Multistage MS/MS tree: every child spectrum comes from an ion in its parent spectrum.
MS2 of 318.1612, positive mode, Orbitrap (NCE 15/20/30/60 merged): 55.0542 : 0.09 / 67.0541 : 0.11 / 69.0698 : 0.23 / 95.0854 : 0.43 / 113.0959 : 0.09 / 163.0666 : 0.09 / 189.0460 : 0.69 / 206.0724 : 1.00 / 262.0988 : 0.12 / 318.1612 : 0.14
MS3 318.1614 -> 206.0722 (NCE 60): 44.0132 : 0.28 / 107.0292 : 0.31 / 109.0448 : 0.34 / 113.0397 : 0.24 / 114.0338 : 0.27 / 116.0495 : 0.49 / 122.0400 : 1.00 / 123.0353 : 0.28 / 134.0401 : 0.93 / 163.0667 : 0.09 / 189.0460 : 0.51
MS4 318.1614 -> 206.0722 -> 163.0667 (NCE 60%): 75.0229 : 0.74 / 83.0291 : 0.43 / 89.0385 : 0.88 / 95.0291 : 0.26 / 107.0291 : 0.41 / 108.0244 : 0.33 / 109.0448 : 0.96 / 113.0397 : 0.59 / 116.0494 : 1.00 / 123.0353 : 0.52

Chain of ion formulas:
C17H21FN3O2+ -(C7H12O)-> C10H9FN3O+ -(CHNO)-> C9H8FN2+
Question: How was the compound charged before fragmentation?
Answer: [M+H]+
Question: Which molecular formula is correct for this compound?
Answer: C17H20FN3O2
Question: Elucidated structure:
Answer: CC1(C)CC(NC(=O)c2cnn(-c3ccccc3F)c2)CCO1
